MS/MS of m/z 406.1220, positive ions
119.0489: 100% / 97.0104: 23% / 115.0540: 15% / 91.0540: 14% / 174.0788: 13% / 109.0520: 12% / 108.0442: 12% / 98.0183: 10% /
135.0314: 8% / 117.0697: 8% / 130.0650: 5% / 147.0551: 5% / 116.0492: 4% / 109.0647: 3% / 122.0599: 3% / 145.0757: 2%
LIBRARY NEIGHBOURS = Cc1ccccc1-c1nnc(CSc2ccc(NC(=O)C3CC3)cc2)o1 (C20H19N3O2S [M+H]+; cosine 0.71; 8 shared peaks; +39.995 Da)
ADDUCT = [M+H]+
FORMULA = C22H19N3O3S
SMILES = c1ccc(C)c(-c2nnc(COc3ccc(NC(=O)Cc4cccs4)cc3)o2)c1
NAME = N-(4-{[5-(2-METHYLPHENYL)-1,3,4-OXADIAZOL-2-YL]METHOXY}PHENYL)-2-(THIOPHEN-2-YL)ACETAMIDE
INSTRUMENT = Orbitrap ID-X
COLLISION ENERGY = NCE 60%
